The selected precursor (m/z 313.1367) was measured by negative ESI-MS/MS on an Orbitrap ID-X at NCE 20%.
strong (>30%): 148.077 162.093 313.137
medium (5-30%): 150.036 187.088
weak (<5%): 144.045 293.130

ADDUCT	[M-H]-
FORMULA	C18H19FN2O2
SMILES	O=C(COc1ccnc2c1CCCC2)NCc1ccccc1F
